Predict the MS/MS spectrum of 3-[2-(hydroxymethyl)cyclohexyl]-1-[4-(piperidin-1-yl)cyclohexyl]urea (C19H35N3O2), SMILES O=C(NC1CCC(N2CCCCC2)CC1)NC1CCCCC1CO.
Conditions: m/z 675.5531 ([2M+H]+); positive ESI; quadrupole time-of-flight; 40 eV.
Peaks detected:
STRONG (> 30 %): 338.281 [C19H36N3O2+], 253.192 [C14H25N2O2+]
MEDIUM (5–30 %): 209.168, 130.122 [C7H16NO+]
WEAK (≤ 5 %): 141.105
